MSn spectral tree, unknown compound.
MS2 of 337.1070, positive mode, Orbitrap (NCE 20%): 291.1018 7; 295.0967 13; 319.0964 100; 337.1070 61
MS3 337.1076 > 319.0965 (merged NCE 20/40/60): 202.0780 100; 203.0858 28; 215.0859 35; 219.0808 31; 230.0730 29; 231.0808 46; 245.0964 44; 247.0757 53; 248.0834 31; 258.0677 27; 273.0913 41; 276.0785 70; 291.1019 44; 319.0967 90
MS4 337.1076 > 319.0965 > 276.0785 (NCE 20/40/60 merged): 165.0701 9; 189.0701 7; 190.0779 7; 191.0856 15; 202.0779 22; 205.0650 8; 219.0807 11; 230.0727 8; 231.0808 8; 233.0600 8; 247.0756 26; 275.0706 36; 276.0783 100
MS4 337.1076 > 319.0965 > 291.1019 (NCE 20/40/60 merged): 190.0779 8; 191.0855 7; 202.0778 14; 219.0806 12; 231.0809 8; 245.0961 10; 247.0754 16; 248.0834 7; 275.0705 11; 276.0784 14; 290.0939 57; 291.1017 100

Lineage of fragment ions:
C20H17O5+ -(H2O)-> C20H15O4+ -(C2H3O)-> C18H12O3+
C20H17O5+ -(H2O)-> C20H15O4+ -(CO)-> C19H15O3+
Q: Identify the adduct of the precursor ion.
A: [M+H]+
Q: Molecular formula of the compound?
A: C20H16O5
Q: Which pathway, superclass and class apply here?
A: Polyketides > Polycyclic aromatic polyketides > Angucyclines
Q: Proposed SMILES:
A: COc1cccc2c1C(=O)c1ccc3c(c1C2=O)C(=O)CC(C)(O)C3
Q: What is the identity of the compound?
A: 8-O-methyltetrangomycin
